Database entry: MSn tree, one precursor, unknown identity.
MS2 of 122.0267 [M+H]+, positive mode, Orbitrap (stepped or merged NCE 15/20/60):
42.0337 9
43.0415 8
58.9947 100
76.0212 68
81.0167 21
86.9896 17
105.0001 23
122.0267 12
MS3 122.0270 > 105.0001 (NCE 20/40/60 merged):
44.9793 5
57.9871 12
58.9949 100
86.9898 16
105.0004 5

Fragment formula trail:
C3H8NO2S+ -(H3N)-> C3H5O2S+
1. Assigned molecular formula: C3H7NO2S
2. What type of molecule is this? Organic acids and derivatives > Carboxylic acids and derivatives > Amino acids, peptides, and analogues
3. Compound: L-cysteine
4. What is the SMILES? NC(CS)C(=O)O
